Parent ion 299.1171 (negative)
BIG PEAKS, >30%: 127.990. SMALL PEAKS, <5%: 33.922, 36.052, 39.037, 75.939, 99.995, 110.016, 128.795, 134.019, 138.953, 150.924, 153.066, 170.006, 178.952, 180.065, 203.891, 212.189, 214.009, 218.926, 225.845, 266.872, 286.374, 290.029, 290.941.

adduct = [M-H]-
candidate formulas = C14H21ClN2O3 (+1.0 ppm), C12H23ClF2N2S (+1.7 ppm), C11H21FO8 (+7.8 ppm), C7H15F3N8O2 (-8.8 ppm), C10H17ClN8O (+10.0 ppm); 36 CHNOPSFCl formulas within 10 ppm
formula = C14H21ClN2O3
precursor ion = C14H20ClN2O3-
fragments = 127.990 C5H3ClNO-
smiles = c1(C(=O)NCC(C)(O)C(C)C)cnc(OCC)c(Cl)c1
instrument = Bruker timsTOF Pro 2
collision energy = 60 eV
ccs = 186.0
